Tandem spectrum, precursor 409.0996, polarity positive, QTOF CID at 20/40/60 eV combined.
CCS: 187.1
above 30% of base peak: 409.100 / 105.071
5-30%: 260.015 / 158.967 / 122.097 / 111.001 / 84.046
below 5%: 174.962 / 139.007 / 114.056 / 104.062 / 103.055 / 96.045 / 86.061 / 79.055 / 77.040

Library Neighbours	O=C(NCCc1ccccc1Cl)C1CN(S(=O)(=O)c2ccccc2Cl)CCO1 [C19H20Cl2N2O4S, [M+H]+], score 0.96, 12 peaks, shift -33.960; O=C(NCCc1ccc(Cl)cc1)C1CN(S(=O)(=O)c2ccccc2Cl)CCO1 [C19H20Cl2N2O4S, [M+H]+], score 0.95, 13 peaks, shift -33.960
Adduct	[M+H]+
Formula	C19H21ClN2O4S
Smiles	O=C(NCCc1ccccc1)C1CN(S(=O)(=O)c2ccccc2Cl)CCO1
